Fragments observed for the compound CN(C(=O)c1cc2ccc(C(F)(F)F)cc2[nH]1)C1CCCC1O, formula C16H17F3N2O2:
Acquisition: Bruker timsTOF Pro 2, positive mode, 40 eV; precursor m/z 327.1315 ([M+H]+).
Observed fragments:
[96.081:4] [98.097:100] [116.107:4] [145.065:12] [157.026:7] [184.038:11] [186.053:6] [212.033:61]
CCS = 175.2
